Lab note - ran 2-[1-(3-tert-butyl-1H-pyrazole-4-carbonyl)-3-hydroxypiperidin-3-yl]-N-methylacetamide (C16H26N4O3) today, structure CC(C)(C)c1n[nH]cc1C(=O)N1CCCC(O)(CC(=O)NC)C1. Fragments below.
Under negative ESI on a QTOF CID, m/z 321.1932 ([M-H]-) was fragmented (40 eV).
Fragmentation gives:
{"mz": [72.046, 123.093, 230.130, 248.141],
 "RelativeIntensity": [27, 80, 73, 999],
 "ann": ["C3H6NO-", "C7H11N2-", "C13H16N3O-", "C13H18N3O2-"]}
CCS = 172.0
